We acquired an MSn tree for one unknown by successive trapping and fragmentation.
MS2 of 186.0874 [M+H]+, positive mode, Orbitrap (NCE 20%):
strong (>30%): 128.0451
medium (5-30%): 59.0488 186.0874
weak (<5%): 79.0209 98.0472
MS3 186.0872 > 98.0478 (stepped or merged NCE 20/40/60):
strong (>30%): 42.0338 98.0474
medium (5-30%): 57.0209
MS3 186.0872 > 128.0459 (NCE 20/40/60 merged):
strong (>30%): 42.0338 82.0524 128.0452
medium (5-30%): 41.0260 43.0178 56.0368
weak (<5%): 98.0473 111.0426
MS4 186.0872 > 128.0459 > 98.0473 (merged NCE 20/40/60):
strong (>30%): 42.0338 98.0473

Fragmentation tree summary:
C7H12N3O3+ -(C3H6O)-> C4H6N3O2+ -(NO)-> C4H6N2O+
FORMULA: C7H11N3O3
CLASS: Imidazoles
SMILES: Cc1ncc([N+](=O)[O-])n1CC(C)O
NAME: Secnidazole
